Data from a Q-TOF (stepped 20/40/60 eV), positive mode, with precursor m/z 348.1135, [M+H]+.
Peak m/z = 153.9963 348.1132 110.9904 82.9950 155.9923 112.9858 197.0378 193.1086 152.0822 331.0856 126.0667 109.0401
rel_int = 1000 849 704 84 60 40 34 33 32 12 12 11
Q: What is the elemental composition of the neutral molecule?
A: C15H17N5O3S
Q: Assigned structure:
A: n1c(OC)ccnc1N1CCN(C(=O)c2ccc(C(N)=O)s2)CC1
